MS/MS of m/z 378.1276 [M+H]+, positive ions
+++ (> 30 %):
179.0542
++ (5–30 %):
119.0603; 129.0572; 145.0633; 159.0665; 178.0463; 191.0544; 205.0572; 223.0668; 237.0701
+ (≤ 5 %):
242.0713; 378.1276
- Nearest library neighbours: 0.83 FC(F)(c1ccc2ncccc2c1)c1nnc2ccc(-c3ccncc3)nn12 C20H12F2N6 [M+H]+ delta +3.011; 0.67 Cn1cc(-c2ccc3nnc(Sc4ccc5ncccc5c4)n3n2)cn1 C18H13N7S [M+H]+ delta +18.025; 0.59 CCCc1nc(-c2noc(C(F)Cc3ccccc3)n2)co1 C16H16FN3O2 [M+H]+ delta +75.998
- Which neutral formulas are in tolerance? C13H21ClFN7OS (+0.6 ppm), C19H13F2N7 (+0.7 ppm), C11H28N3O5PS2 (-1.3 ppm), C13H15N9O5 (+1.9 ppm), C13H23F4N3OS2 (-4.1 ppm); 58 CHNOPSFCl formulas within 5 ppm
- Deduce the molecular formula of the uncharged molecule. C19H13F2N7
- Main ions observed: 179.0542 C10H7F2N+; 178.0463 C10H6F2N+
- Identify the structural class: Organoheterocyclic compounds / Quinolines and derivatives
- Compound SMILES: Cn1cc(-c2ccc3nnc(C(F)(F)c4ccc5ncccc5c4)n3n2)cn1
- Which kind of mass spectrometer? Orbitrap ID-X
- CE: NCE 60%
